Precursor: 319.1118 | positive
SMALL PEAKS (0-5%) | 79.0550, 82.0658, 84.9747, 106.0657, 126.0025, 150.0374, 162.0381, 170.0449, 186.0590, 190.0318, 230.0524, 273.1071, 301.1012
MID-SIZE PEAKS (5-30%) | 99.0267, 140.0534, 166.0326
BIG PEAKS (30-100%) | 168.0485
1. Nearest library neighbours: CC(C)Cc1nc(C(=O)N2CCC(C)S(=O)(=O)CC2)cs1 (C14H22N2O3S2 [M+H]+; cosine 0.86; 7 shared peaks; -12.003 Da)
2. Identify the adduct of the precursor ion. [M+H]+
3. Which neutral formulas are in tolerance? C16H18N2O3S (+2.2 ppm), C13H25ClF2S2 (-2.8 ppm), C12H17F2N4O2P (-3.8 ppm), C13H20Cl2N4O (+9.8 ppm); 66 CHNOPSFCl formulas within 10 ppm
4. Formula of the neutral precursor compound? C16H18N2O3S
5. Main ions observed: 168.0485 C8H10NOS+; 166.0326 C8H8NOS+; 140.0534 C7H10NS+
6. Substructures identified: carboxylic acid, amide, benzene ring, thiazole
7. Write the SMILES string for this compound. CC(C)Cc1nc(C(=O)Nc2cccc(CC(=O)O)c2)cs1
8. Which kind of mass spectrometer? Bruker timsTOF Pro 2
9. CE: 40 eV
10. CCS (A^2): 173.0
